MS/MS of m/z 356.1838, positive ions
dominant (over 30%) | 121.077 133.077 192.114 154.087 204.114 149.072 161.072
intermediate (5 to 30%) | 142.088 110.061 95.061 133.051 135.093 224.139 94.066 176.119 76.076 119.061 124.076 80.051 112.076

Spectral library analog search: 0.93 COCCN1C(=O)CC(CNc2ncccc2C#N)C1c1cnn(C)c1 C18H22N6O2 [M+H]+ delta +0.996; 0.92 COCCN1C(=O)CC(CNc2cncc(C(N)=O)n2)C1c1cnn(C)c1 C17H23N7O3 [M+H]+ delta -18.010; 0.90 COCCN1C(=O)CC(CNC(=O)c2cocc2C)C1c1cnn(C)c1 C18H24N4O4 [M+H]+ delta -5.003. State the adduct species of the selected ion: [M+H]+. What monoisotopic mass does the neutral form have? 355.1757. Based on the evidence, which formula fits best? C17H21N7O2. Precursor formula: C17H22N7O2+. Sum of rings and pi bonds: 11. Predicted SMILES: COCCN1C(=O)CC(CNc2nccnc2C#N)C1c1cnn(C)c1. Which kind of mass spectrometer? Bruker timsTOF Pro 2. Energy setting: 40 eV. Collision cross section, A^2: 182.8.
